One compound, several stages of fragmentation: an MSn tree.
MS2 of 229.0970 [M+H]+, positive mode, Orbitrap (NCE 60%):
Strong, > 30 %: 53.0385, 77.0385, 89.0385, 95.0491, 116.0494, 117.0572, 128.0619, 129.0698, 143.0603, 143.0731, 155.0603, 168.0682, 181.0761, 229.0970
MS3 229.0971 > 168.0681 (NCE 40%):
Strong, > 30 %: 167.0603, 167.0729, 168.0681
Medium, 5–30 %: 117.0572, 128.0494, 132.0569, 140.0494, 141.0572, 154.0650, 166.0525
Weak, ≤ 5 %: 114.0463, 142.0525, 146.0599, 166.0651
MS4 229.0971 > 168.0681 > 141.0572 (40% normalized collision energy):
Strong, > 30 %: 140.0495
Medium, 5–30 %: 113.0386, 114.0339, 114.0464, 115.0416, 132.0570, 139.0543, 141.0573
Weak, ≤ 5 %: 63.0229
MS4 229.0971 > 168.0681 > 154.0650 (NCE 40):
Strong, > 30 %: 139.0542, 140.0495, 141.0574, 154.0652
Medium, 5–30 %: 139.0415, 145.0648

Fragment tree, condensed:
C13H13N2O2+ -(C2H5O2)-> C11H8N2+ -(CHN)-> C10H7N+
C13H13N2O2+ -(C2H5O2)-> C11H8N2+ -(N)-> C11H8N+
FORMULA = C13H12N2O2
SMILES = O=C(O)c1cc(C2CC2)nn1-c1ccccc1
NAME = 3-cyclopropyl-1-phenyl-1H-pyrazole-5-carboxylic acid
